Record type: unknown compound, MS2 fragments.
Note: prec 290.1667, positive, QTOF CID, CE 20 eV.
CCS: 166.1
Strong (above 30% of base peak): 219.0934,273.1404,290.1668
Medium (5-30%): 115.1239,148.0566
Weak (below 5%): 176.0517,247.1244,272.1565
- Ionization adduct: [M+H]+
- Give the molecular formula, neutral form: C16H20FN3O
- Enter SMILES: CC1(C)CNCCN1C(=O)Cc1c[nH]c2cc(F)ccc12
